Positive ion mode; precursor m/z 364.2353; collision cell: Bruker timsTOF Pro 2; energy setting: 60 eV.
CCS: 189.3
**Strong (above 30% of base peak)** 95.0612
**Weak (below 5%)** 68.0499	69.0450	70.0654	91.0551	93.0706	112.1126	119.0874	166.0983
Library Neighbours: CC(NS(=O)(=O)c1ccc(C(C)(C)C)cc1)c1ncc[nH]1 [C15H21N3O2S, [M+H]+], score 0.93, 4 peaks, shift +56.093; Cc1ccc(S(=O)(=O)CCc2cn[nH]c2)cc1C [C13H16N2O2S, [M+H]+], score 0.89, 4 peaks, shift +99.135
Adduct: [M+H]+
Neutral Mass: 363.2270
Formula: C18H29N5O3
Rdbe: 7
Smiles: CC(C(=O)N(C)CC(=O)NC(CC(N)=O)C1CCCCC1)n1cccn1
